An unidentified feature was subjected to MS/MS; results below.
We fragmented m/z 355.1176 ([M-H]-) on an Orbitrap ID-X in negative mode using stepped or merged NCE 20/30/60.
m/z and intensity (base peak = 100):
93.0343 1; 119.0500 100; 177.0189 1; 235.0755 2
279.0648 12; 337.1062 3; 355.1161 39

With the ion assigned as [M-H]-, the free molecule has mass 355.1176 + 1.0073 = 356.1249.
5 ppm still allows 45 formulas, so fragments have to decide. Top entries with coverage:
C14H21N4O5P -0.2 ppm, 100%
C15H21ClN4O4 -0.7 ppm, 100%
C13H17FN6O5 +1.2 ppm, 100%
C9H22ClN8O3P +2.2 ppm, 100%
C20H20O6 -3.1 ppm, 100%
Parsimony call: C20H20O6 (-3.1 ppm, RDBE 11) beats C14H21N4O5P, which covers the fragments equally but needs more heteroatom kinds.
Here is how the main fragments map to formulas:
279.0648 C17H11O4-, loss of C3H8O2
119.0500 C8H7O-, loss of C12H12O5
These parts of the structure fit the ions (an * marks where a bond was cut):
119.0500 *CC(*)c1ccc(O)cc1
Solution: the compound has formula C20H20O6 and SMILES CC(C)(O)C1Oc2cc3c(cc2C1O)C(=O)CC(c1ccc(O)cc1)O3.
